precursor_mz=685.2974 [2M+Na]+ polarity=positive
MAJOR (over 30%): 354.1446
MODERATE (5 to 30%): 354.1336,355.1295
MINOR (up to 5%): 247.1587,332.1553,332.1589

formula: C17H21N3O4
instrument: Bruker timsTOF Pro 2
collision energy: 20/40/60 eV combined
